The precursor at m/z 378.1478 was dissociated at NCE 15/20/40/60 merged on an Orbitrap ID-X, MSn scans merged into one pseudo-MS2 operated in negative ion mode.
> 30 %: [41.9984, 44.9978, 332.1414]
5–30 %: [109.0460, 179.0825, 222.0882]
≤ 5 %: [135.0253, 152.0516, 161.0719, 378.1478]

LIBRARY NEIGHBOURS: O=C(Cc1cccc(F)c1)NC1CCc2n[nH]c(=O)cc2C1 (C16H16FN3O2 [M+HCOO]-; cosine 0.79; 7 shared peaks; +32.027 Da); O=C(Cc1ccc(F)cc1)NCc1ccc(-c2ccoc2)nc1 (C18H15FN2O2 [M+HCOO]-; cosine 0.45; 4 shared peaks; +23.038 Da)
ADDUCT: [M+HCOO]-
NEUTRAL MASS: 333.1489
FORMULA: C17H20FN3O3
DIAGNOSTIC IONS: 41.9984 = cyanate
SMILES: Cc1noc(C2CC(O)C(CNC(=O)Cc3ccc(F)cc3)C2)n1
